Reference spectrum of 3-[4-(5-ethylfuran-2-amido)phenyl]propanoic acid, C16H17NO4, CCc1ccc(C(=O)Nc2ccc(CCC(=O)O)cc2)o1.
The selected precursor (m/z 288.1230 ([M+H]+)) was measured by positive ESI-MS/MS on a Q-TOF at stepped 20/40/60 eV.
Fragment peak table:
INTENSE (above 30% of base peak) | 123.045 [C7H7O2+]	228.102 [C14H14NO2+]
MODERATE (5-30%) | 270.113 [C16H16NO3+]	288.124 [C16H18NO4+]
FAINT (below 5%) | 67.054 [C5H7+]	107.050 [C7H7O+]	108.021 [C6H4O2+]	118.066 [C8H8N+]
Ion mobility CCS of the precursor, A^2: 172.4
